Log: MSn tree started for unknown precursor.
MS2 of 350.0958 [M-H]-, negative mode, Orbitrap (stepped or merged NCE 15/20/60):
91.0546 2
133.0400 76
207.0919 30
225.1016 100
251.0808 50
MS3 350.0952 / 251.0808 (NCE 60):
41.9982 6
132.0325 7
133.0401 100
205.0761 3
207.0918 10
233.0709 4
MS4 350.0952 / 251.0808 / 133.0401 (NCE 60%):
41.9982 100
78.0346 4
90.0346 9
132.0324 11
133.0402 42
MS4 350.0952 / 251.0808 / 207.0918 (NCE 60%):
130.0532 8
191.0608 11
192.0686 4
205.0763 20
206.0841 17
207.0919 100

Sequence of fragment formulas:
C19H16N3O2S-, minus C4H5NS gives C15H11N2O2-, minus C8H6O gives C7H5N2O-
C19H16N3O2S-, minus C4H5NS gives C15H11N2O2-, minus CO2 gives C14H11N2-
formula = C19H17N3O2S
smiles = c1csc(NC(=O)Nc2ccccc2NC(=O)c2ccccc2C)c1
